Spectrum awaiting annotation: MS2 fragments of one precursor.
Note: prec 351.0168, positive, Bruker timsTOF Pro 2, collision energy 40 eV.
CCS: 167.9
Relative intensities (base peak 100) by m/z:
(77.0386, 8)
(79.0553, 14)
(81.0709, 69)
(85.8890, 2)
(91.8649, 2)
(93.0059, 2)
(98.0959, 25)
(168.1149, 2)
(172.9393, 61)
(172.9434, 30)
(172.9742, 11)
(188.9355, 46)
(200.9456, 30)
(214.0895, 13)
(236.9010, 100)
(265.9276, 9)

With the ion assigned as [M+H]+, the free molecule has mass 351.0168 - 1.0073 = 350.0095.
The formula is C12H16BrFN2O2S (-1.3 ppm, RDBE 5).
Here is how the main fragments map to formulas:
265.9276 C7H6BrFNO2S+, loss of C5H11N
236.9010 C6H3BrFO2S+, loss of C6H14N2
172.9393 C6H3BrF+, loss of C6H14N2O2S
98.0959 C6H12N+, loss of C6H5BrFNO2S
81.0709 C6H9+, loss of C6H8BrFN2O2S
77.0386 C6H5+, loss of C6H12BrFN2O2S; phenyl
Confirmed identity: N-[2-(aminomethyl)cyclopentyl]-2-bromo-4-fluorobenzene-1-sulfonamide, C12H16BrFN2O2S, NCC1CCCC1NS(=O)(=O)c1ccc(F)cc1Br
